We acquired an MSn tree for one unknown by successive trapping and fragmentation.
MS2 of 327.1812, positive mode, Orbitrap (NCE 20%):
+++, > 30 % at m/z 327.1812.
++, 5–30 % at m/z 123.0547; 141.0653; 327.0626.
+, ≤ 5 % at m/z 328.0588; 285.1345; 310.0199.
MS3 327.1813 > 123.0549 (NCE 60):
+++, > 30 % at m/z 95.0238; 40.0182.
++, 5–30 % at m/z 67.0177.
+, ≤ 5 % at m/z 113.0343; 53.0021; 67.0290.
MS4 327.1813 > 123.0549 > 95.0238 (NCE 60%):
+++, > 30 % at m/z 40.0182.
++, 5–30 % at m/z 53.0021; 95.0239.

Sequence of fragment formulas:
C18H23N4O2+ -(C12H16N2O)-> C6H7N2O+ -(C2H4)-> C4H3N2O+
1. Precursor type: [M+H]+
2. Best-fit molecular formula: C18H22N4O2
3. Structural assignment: CCCN1C(=O)CCc2cc(NC(=O)c3ccn(CC)n3)ccc21
4. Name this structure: 1-ETHYL-N-(2-OXO-1-PROPYL-1,2,3,4-TETRAHYDROQUINOLIN-6-YL)-1H-PYRAZOLE-3-CARBOXAMIDE
